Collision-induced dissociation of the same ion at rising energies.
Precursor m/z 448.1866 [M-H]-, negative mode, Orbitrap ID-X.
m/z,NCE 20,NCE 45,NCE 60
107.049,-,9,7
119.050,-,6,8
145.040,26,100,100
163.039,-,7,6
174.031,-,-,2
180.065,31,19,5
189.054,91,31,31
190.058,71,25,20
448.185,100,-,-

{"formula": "C25H27N3O5", "smiles": "O=C(NC(Cc1ccc(O)cc1)C(=O)O)C1CCC(Cn2cnc3ccccc3c2=O)CC1"}
